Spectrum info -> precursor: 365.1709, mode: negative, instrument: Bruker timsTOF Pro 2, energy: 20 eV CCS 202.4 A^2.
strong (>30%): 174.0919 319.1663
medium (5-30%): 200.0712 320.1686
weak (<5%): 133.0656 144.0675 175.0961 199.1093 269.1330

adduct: [M+HCOO]-
neutral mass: 320.1736
precursor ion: C18H25N2O6-
neutral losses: CH2O2 (formic acid from the adduct) to 319.1663
formula: C17H24N2O4
rdbe: 7
smiles: COCCC(CO)NC(=O)NC(C)c1oc2ccccc2c1C
name: 3-(1-hydroxy-4-methoxybutan-2-yl)-1-[(1S)-1-(3-methyl-1-benzofuran-2-yl)ethyl]urea
